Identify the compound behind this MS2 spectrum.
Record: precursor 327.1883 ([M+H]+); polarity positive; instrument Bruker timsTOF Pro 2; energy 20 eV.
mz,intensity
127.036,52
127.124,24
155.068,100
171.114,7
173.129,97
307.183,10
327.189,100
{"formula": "C17H24F2N2O2", "smiles": "CCC(C(=O)O)N1CCN(C(CC)c2ccc(F)cc2F)CC1"}
